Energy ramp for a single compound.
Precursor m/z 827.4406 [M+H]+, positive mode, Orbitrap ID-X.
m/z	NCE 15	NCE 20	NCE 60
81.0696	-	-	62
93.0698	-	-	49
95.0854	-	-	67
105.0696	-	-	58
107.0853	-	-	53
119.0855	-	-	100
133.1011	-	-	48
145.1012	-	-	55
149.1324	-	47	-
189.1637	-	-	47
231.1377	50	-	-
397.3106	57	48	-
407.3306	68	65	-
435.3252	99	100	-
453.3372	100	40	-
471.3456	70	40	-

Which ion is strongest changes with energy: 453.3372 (C30H45O3+) at the low end, 119.0855 (C9H11+) at the high end.
{"fragments": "471.3456 C30H47O4+, 453.3372 C30H45O3+, 435.3252 C30H43O2+, 407.3306 C29H43O+, 397.3106 C27H41O2+, 231.1377 C15H19O2+, 189.1637 C14H21+, 149.1324 C11H17+", "formula": "C42H66O16", "smiles": "C1(CO)(CO)C(OC2OC(C(=O)O)C(O)C(O)C2O)CCC2(C)C1CCC1(C)C2CC=C2C3CC(C)(C)CCC3(C(=O)OC3OC(CO)C(O)C(O)C3O)CCC21C", "name": "Hexopyranose, 1-O-[(3beta,5xi,9xi)-3-(hexopyranuronosyloxy)-23,24-dihydroxy-28-oxoolean-12-en-28-yl]-"}
